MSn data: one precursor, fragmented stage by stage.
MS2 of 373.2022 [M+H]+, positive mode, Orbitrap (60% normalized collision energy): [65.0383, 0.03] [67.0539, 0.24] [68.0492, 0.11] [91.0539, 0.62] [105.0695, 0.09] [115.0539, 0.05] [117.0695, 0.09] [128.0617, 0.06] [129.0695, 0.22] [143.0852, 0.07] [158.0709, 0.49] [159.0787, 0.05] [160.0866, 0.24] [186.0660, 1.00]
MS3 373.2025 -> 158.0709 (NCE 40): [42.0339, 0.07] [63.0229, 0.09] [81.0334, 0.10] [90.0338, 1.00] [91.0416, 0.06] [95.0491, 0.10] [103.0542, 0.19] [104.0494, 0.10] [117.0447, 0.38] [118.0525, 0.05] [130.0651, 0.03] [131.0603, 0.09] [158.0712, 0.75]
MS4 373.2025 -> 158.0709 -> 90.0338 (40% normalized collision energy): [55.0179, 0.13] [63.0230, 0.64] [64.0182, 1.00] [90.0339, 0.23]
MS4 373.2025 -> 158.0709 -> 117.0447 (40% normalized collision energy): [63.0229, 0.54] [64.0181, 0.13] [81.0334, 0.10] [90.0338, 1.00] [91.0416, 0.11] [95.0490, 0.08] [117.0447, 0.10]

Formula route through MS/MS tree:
C23H25N4O+ -(C14H17NO)-> C9H8N3+ -(C3H4N2)-> C6H4N+
C23H25N4O+ -(C14H17NO)-> C9H8N3+ -(C2H3N)-> C7H5N2+
FORMULA: C23H24N4O
SMILES: c1ccc(C2CC3CCC(C2)N3C(=O)c2ccc(-c3n[nH]c(C)n3)cc2)cc1
